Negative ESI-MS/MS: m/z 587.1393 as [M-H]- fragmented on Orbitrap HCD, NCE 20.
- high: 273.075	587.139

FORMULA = C28H28O14
SMILES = O=C(OCC1OC(Oc2cc(O)c(C(=O)CCc3ccc(O)cc3)c(O)c2)C(O)C(O)C1O)c1cc(O)c(O)c(O)c1
